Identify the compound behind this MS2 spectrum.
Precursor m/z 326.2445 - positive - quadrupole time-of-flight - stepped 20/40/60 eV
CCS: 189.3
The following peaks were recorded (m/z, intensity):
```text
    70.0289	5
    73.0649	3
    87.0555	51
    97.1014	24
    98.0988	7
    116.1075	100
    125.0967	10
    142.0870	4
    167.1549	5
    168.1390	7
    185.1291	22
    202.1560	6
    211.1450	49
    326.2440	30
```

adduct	[M+H]+
formula	C17H31N3O3
smiles	CC1(C)CN(C(=O)NCCNC(=O)CC2CCCCC2)CCO1
name	2-cyclohexyl-N-{2-[(2,2-dimethylmorpholine-4-carbonyl)amino]ethyl}acetamide
